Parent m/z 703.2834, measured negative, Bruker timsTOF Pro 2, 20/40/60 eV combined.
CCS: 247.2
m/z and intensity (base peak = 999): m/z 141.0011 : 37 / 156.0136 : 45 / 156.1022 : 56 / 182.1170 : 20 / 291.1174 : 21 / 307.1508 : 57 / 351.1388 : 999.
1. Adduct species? [2M-H]-
2. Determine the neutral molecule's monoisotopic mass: 352.1457
3. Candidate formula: C17H24N2O4S
4. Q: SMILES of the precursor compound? O=C(O)CC1(CN2CCCN(S(=O)(=O)c3ccccc3)CC2)CC1
